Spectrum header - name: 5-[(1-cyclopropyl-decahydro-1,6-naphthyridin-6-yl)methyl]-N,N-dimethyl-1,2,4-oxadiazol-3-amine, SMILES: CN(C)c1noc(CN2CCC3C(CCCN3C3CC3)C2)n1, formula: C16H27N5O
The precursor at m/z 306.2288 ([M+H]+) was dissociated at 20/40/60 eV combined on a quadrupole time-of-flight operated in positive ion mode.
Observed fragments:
strong (>30%): 138.1282 [C9H16N+] 306.2296 [C16H28N5O+]
medium (5-30%): 70.0653 [C4H8N+] 96.0815 [C6H10N+] 98.0717 [C4H8N3+] 108.0812 [C7H10N+] 110.0969 [C7H12N+] 112.1126 [C7H14N+] 124.1123 [C8H14N+] 126.0667 [C5H8N3O+] 136.1126 [C9H14N+] 150.1282 [C10H16N+] 181.1089 [C8H13N4O+] 193.1699 [C12H21N2+]
weak (<5%): 94.0659 [C6H8N+] 95.0857 [C7H11+]
